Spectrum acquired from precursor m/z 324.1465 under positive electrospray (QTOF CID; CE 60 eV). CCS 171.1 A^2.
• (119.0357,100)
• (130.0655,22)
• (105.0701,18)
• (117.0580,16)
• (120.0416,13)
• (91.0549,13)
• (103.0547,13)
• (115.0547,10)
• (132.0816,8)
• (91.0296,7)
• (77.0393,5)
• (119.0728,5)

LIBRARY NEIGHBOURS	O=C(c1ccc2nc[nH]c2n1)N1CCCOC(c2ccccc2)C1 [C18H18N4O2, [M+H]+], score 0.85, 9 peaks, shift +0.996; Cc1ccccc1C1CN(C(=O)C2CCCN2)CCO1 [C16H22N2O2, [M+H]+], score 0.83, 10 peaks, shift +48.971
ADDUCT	[M+H]+
CANDIDATE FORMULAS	C17H17N5O2 (+3.1 ppm), C9H21F4N5OS (-3.3 ppm), C12H18ClN9 (+5.7 ppm), C13H23ClFN3O3 (-6.1 ppm); 34 CHNOPSFCl formulas within 10 ppm
FORMULA	C17H17N5O2
FRAGMENTS	130.0655 C9H8N+, 119.0357 C5H3N4+, 105.0701 C8H9+
GROUPS	amide; benzene ring; pyridine
SMILES	O=C(c1ccc2[nH]nnc2n1)N1CCCOC(c2ccccc2)C1
